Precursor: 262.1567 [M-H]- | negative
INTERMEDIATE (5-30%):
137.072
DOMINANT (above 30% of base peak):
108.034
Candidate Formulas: C7H21N9S (-0.3 ppm), C14H21N3O2 (+2.3 ppm), C9H22ClN7 (+5.5 ppm), C7H18FN9O (+8.1 ppm); 7 CHNOPSFCl formulas within 10 ppm
Formula: C14H21N3O2
Smiles: CCn1cc(NC(=O)NC2CCCCC2)ccc1=O
Instrument: Bruker timsTOF Pro 2
Collision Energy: 40 eV
Ccs: 172.9
